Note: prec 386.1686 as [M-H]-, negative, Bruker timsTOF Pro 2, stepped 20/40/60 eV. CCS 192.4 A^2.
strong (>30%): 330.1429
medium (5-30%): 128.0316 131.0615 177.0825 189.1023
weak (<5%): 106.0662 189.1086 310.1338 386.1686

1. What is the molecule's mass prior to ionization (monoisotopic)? 387.1758
2. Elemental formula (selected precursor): C21H22F2N3O2-
3. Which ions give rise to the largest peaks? 330.1429 C18H18F2N3O-, 189.1023 C11H13N2O-, 177.0825 C10H10FN2-
4. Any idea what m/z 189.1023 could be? C11H13N2O-
5. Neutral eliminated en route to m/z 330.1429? C3H4O
6. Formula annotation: C21H23F2N3O2
7. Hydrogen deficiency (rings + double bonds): 11
8. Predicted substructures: amide; aniline nitrogen; benzene ring; pyrrolidine; aryl fluoride
9. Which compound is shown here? N-[1-(2,6-difluorophenyl)pyrrolidin-3-yl]-2-(N-methylpropanamido)benzamide
10. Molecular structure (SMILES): CCC(=O)N(C)c1ccccc1C(=O)NC1CCN(c2c(F)cccc2F)C1
